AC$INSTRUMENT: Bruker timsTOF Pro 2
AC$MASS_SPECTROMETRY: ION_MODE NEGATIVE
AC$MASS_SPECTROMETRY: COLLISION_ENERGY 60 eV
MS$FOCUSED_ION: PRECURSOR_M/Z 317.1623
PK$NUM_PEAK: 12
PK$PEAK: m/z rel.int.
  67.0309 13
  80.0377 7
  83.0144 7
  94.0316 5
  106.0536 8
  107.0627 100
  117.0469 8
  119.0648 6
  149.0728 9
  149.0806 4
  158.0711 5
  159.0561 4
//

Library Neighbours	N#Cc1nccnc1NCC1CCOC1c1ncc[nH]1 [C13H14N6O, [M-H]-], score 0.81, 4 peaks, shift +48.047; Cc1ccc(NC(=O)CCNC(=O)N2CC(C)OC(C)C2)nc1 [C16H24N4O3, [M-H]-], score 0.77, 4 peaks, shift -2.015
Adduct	[M-H]-
Formula	C16H22N4O3
Fragments	149.0728 C8H9N2O-; 117.0469 C7H5N2-; 107.0627 C6H7N2-; 106.0536 C6H6N2-; 67.0309 C3H3N2-
Smiles	C1CC(C(=O)NCc2cc(C)no2)C(c2ccnn2C(C)C)O1
Name	(2S,3S)-N-[(3-methyl-1,2-oxazol-5-yl)methyl]-2-[1-(propan-2-yl)-1H-pyrazol-5-yl]oxolane-3-carboxamide
